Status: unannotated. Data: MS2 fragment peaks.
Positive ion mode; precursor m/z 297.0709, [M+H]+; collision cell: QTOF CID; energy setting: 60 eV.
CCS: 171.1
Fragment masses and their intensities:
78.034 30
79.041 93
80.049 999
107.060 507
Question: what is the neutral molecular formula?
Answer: C13H13FN2O3S
Question: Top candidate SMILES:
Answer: COc1cc(S(=O)(=O)NCc2ccncc2)ccc1F
Question: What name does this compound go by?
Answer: 4-fluoro-3-methoxy-N-[(pyridin-4-yl)methyl]benzene-1-sulfonamide
